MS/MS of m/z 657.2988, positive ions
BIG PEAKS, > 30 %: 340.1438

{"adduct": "[2M+Na]+", "formula": "C17H20FN3O2", "instrument": "Bruker timsTOF Pro 2", "collision_energy": "20/40/60 eV combined", "ccs": "254.8"}
